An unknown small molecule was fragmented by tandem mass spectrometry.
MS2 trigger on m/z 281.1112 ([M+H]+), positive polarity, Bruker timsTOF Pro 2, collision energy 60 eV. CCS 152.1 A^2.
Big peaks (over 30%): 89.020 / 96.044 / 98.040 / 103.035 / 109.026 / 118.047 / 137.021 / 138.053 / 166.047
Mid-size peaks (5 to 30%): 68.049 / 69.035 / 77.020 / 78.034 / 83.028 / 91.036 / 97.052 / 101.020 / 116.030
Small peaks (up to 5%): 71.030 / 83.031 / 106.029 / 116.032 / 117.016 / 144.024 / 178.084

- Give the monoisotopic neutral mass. 280.1035
- Precursor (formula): C11H16F3N2O3+
- Fragment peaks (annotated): 166.047 C6H7F3NO+; 138.053 C5H7F3N+; 109.026 C4H4F3+; 96.044 C5H6NO+; 89.020 C4H3F2+
- Which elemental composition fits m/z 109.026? C4H4F3+
- Single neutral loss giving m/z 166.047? C5H9NO2
- Molecular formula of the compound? C11H15F3N2O3
- What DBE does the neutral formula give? 4
- Functional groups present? amide; pyrrolidine; trifluoromethyl
- Structure, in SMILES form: CC1(C(=O)N2CC(C(N)=O)C(C(F)(F)F)C2)COC1
